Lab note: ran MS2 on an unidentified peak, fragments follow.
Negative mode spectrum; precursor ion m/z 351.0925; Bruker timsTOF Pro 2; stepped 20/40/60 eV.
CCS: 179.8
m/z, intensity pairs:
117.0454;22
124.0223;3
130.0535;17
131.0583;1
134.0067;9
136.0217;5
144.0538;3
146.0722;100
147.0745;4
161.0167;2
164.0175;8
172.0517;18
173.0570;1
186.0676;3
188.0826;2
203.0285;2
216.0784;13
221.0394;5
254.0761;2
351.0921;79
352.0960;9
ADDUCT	[M-H]-
FORMULA	C18H16N4O2S
SMILES	O=C(CN1C(=O)CSc2ccccc21)NCc1nc2ccccc2[nH]1
